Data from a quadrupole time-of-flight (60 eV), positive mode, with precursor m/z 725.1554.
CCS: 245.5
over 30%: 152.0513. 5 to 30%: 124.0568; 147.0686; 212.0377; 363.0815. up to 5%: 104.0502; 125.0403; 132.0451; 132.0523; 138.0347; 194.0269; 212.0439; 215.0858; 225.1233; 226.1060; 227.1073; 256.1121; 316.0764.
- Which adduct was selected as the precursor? [2M+H]+
- Formula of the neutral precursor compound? C17H15FN2O4S
- Write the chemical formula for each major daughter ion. 212.0377 C9H10NO3S+
- SMILES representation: O=C1NCCc2ccc(S(=O)(=O)N3CCOc4cc(F)ccc43)cc21
